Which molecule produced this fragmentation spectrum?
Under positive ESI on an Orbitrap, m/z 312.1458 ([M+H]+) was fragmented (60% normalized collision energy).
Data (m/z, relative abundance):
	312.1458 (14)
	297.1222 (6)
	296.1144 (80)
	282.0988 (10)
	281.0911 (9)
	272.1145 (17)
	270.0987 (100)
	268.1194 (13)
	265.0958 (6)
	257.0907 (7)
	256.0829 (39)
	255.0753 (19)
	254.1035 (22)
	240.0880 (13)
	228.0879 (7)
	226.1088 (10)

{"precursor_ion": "C16H18N5O2+", "fragments": "296.1144 C15H14N5O2+; 272.1145 C13H14N5O2+; 270.0987 C13H12N5O2+; 268.1194 C14H14N5O+; 256.0829 C12H10N5O2+; 255.0753 C12H9N5O2+; 254.1035 C13H12N5O+; 240.0880 C12H10N5O+", "formula": "C16H17N5O2", "rdbe": "11", "groups": "methoxy, aniline nitrogen, benzene ring, imidazole, pyrimidine", "smiles": "COc1cc(Nc2ncnc3c2ncn3C2CC2)cc(OC)c1"}
